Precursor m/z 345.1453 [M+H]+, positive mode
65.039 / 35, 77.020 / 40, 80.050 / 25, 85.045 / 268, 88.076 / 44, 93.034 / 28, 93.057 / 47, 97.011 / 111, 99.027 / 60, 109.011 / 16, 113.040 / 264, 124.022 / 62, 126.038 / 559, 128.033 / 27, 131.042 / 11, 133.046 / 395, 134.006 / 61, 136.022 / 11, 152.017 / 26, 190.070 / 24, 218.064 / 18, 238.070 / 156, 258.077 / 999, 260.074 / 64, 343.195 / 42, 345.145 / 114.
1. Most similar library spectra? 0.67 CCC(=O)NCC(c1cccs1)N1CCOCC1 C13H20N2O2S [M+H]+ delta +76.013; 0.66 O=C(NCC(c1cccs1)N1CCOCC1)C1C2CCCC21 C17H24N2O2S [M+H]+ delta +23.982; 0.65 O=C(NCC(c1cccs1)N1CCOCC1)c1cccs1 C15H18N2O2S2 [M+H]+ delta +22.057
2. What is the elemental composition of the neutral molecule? C16H22F2N2O2S
3. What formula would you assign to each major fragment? 260.074 C14H14NO2S+; 258.077 C12H14F2NOS+; 133.046 C6H7F2O+; 126.038 C6H8NS+; 124.022 C6H6NS+; 113.040 C6H6FO+; 97.011 C5H5S+; 85.045 C5H6F+
4. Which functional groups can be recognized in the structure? amide, tertiary amine, morpholine, thiophene
5. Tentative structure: CC1(C(F)F)CC1C(=O)NCC(c1cccs1)N1CCOCC1
6. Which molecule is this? 2-(difluoromethyl)-2-methyl-N-[2-(morpholin-4-yl)-2-(thiophen-2-yl)ethyl]cyclopropane-1-carboxamide
7. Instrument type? Bruker timsTOF Pro 2
8. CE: 20/40/60 eV combined
9. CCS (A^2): 172.6
